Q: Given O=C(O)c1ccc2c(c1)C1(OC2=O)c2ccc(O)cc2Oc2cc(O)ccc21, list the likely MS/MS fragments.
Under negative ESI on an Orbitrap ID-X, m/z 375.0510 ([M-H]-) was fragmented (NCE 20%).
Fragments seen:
30-100%:
287.070, 330.052, 331.060, 375.050
0-5%:
286.063
